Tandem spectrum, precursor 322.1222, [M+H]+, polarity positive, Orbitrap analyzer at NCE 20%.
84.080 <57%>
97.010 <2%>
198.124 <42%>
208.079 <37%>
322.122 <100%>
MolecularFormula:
C15H19N3O3S
Q: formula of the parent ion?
C15H20N3O3S+
Main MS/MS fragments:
208.079 C11H14NOS+, 198.124 C9H16N3O2+, 84.080 C5H10N+
Structurally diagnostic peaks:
84.080 = tetrahydropyridinium (piperidine type)
Putative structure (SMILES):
Cc1noc(COC2CCCN(C(=O)Cc3ccsc3)C2)n1
Name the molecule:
1-{3-[(3-methyl-1,2,4-oxadiazol-5-yl)methoxy]piperidino}-2-(3-thienyl)-1-ethanone
